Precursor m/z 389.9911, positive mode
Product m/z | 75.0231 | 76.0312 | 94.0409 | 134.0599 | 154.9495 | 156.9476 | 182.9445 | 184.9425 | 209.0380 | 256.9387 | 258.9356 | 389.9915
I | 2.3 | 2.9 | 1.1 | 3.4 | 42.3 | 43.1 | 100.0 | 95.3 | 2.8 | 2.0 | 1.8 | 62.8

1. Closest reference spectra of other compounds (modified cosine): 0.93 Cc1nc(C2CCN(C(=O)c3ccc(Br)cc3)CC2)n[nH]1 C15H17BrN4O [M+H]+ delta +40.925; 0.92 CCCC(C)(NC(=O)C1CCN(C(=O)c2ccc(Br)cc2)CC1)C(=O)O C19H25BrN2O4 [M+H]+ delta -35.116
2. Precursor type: [M+H]+
3. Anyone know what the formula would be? C16H12BrN3O2S
4. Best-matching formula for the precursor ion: C16H13BrN3O2S+
5. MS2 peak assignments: 182.9445 C7H4BrO+; 154.9495 C6H4Br+
6. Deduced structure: c1ccc(C(=O)Nc2nc(-c3ccc(OC)cc3)ns2)c(Br)c1
7. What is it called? 2-bromo-N-[3-(4-methoxyphenyl)-1,2,4-thiadiazol-5-yl]benzamide
8. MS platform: Bruker timsTOF Pro 2
9. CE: stepped 20/40/60 eV
10. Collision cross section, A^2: 180.0
